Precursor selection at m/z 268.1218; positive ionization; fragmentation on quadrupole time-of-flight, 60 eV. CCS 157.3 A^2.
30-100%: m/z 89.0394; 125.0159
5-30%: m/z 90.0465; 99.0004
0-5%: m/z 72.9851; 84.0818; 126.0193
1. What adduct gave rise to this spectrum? [M+H]+
2. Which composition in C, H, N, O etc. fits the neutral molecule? C13H18ClN3O
3. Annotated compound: 4-{[(2-chlorophenyl)methyl]amino}piperidine-1-carboxamide
4. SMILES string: NC(=O)N1CCC(NCc2ccccc2Cl)CC1
